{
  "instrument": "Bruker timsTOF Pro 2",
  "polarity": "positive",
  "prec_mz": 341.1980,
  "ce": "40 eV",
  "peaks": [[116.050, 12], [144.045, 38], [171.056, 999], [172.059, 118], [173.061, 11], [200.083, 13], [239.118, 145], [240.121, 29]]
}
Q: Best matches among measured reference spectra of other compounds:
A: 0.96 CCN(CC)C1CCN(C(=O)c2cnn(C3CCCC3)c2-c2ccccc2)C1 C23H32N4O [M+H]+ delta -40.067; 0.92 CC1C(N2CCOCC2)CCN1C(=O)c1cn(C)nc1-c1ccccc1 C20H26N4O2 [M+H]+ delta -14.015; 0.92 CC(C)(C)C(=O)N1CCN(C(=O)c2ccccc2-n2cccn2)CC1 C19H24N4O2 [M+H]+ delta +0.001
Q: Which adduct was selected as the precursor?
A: [M+H]+
Q: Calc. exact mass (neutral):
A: 340.1899
Q: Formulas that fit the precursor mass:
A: C16H25FN4O3 (-1.0 ppm), C10H26FN8O2P (+2.0 ppm), C19H24N4O2 (+2.3 ppm), C18H28O6 (+6.3 ppm), C12H29N4O5P (+9.3 ppm); 37 CHNOPSFCl formulas within 10 ppm
Q: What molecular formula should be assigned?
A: C19H24N4O2
Q: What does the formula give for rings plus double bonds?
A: 10
Q: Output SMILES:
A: C(NC(=O)c1cnn(C2CCCC2)c1-c1ccccc1)C(=O)N(C)C
